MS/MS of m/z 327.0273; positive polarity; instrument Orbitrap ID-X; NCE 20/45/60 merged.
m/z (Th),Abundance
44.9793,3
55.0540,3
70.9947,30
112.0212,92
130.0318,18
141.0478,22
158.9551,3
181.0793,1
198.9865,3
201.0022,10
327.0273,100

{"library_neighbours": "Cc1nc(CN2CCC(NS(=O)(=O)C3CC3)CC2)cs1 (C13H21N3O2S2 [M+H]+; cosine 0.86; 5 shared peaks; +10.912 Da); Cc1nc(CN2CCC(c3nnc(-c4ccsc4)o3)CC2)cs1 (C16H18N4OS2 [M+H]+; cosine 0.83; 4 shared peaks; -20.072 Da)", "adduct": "[M+H]+", "formula": "C12H15BrN4S", "smiles": "Cc1nc(CN2CC(Cn3cc(Br)cn3)C2)cs1"}
